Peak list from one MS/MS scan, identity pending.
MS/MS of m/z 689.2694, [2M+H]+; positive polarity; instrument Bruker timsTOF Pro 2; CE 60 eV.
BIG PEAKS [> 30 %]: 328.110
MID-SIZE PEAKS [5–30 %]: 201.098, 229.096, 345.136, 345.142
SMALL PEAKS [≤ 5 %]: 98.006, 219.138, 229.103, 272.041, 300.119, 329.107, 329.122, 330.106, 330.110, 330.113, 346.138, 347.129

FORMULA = C17H20N4O2S
SMILES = Cc1ncc(C(=O)Nc2ccc(C(N)=O)c(N3CCCCC3)c2)s1
